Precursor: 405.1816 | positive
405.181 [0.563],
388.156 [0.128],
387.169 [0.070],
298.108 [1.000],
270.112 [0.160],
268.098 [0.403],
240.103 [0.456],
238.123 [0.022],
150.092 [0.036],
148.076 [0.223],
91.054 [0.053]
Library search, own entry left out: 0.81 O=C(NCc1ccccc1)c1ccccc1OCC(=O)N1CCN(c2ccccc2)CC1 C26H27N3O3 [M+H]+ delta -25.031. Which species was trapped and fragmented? [M+H]+. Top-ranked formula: C24H24N2O4. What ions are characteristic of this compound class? 91.054 = benzyl/tropylium. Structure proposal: COc1ccc(C)cc1NC(=O)COc1ccccc1C(=O)NCc1ccccc1. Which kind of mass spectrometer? Bruker timsTOF Pro 2. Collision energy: 20 eV. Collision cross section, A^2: 209.2.
